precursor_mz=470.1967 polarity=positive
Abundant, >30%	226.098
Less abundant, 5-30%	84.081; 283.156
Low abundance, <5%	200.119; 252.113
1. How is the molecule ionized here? [M+H]+
2. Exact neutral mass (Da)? 469.1881
3. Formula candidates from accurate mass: C22H27N7O3S (-0.4 ppm), C21H29ClFN5O4 (+0.5 ppm), C24H28ClN5O3 (+2.9 ppm); 108 CHNOPSFCl formulas within 5 ppm
4. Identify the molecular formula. C24H28ClN5O3
5. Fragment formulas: 283.156 C16H19N4O+, 252.113 C15H14N3O+, 226.098 C13H12N3O+, 200.119 C12H14N3+, 84.081 C5H10N+
6. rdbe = 13
7. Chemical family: Diazinanes / Piperazines
8. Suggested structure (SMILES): COc1cc(OC)c(NC(=O)Nc2ccc3nc(N4CCN(C)CC4)cc(C)c3c2)cc1Cl
9. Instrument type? Orbitrap ID-X
10. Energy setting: 45% (normalized)
